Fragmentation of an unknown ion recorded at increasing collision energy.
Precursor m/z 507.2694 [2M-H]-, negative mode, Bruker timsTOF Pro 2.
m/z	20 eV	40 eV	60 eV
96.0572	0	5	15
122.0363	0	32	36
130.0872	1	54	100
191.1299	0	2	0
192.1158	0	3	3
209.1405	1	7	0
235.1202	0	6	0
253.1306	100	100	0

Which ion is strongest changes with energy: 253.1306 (C11H17N4O3-) at the low end, 130.0872 (C6H12NO2-) at the high end.
{"fragments": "253.1306 C11H17N4O3-; 130.0872 C6H12NO2-; 122.0363 C5H4N3O-; 96.0572 C4H6N3-", "formula": "C11H18N4O3", "smiles": "Cc1n[nH]c(CC(=O)NC(CC(C)C)C(=O)O)n1", "name": "(2S)-4-methyl-2-[2-(3-methyl-1H-1,2,4-triazol-5-yl)acetamido]pentanoic acid"}
